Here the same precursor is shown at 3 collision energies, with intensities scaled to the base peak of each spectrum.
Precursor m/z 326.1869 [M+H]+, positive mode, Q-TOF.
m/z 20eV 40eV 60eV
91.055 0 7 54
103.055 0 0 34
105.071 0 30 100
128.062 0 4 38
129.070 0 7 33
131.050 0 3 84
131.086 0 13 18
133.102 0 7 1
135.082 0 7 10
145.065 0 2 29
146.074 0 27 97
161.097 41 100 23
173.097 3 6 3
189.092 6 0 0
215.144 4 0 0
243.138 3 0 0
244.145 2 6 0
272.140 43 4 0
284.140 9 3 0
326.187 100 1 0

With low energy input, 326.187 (C19H24N3O2+) is the prominent product ion; with high energy input, 105.071 (C8H9+) is.
What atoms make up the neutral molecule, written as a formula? C19H23N3O2. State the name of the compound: N-[1-(cyclopropylmethyl)-1H-pyrazol-4-yl]-1-(3-methoxy-4-methylphenyl)cyclopropane-1-carboxamide. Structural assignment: COc1cc(C2(C(=O)Nc3cnn(CC4CC4)c3)CC2)ccc1C.
